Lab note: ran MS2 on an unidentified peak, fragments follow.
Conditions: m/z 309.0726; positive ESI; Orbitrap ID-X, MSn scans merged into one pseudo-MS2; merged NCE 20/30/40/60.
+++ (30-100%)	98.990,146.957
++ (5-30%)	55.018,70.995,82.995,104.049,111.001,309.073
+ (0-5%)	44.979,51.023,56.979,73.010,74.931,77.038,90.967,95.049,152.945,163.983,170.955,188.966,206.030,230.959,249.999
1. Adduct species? [M+H]+
2. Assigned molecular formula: C14H16N2O2S2
3. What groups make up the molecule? sulfonamide, benzene ring, thiophene
4. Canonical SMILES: c1(C(=NCCC)NS(=O)(=O)c2cccs2)ccccc1
5. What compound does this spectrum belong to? N-[phenyl(propylamino)methylene]-2-thiophenesulfonamide
